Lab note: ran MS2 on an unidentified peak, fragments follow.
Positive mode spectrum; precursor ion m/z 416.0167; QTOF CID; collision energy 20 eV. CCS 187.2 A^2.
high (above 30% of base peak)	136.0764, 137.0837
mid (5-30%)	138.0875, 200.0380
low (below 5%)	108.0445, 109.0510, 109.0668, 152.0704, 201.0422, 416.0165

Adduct [M+H]+ -> M = 416.0167 - 1.0073 = 415.0094 Da
The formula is C16H18BrNO5S (+1.2 ppm, RDBE 8).
Given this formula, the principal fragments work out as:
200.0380 C8H10NO3S+, loss of C8H9BrO2
137.0837 C8H11NO+, loss of C8H8BrO4S
136.0764 C8H10NO+, loss of C8H9BrO4S
The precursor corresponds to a C16H18BrNO5S species with structure CCOc1ccccc1NS(=O)(=O)c1cc(OC)c(Br)cc1OC.
Alternative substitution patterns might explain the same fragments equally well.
